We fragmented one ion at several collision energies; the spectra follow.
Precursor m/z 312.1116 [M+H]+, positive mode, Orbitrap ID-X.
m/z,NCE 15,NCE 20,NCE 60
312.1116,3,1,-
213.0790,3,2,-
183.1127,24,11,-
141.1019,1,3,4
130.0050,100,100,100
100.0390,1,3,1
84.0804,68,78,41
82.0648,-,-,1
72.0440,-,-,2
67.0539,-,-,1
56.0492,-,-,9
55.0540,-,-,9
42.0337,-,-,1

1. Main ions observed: 183.1127 C9H15N2O2+, 130.0050 C5H5ClNO+, 84.0804 C5H10N+
2. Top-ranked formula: C14H18ClN3O3
3. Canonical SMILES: CC(=O)NCC(=O)N1CCC(Oc2ccncc2Cl)CC1
